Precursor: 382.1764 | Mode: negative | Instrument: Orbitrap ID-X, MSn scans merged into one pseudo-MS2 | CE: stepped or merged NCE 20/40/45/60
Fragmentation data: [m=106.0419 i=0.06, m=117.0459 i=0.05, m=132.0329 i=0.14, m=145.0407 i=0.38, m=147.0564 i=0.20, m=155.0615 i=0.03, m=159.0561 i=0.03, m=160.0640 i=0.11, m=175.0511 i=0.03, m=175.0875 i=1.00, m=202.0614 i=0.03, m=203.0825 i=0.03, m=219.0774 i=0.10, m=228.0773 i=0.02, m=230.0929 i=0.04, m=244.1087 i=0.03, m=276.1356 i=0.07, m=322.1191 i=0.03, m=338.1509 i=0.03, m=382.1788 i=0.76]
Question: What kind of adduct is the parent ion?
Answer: [M-H]-
Question: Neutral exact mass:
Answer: 383.1845
Question: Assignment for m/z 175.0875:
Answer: C10H11N2O-
Question: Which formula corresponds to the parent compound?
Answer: C21H25N3O4
Question: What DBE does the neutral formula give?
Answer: 11
Question: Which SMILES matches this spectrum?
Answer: COc1ccccc1CN(CCO)C(=O)c1ccc2c(c1)NC(=O)C(C)N2C
